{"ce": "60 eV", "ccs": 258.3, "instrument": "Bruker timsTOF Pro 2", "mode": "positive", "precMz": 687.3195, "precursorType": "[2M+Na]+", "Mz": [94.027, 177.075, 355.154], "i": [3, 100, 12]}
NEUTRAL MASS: 332.1649
FORMULA: C17H21FN4O2
FRAGMENTS: 355.154 C17H21FN4NaO2+; 177.075 C6H10N4NaO+
SMILES: CC(=O)N(C)Cc1cn(C2(c3ccc(F)cc3)CCOCC2)nn1
